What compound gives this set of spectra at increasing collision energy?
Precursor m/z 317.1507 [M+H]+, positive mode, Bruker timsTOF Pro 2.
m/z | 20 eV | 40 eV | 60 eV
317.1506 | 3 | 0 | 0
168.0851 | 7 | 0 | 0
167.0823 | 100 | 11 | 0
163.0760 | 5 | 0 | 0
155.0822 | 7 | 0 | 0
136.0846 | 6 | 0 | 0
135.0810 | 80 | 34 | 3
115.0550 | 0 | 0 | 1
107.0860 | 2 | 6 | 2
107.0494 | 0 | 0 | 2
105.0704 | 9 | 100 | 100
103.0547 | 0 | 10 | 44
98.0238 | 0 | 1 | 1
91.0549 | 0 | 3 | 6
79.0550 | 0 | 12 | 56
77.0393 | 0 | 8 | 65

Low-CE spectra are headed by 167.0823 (C8H11N2O2+); high-CE spectra are headed by 105.0704 (C8H9+).
Q: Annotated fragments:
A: 167.0823 C8H11N2O2+; 135.0810 C9H11O+; 105.0704 C8H9+; 103.0547 C8H7+; 79.0550 C6H7+; 77.0393 C6H5+
Q: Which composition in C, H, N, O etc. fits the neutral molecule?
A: C17H20N2O4
Q: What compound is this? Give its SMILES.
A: Cc1ccc(C)c(OCC(=O)N(C2CC2)C2CC(=O)NC2=O)c1
Q: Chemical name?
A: N-cyclopropyl-2-(2,5-dimethylphenoxy)-N-(2,5-dioxopyrrolidin-3-yl)acetamide
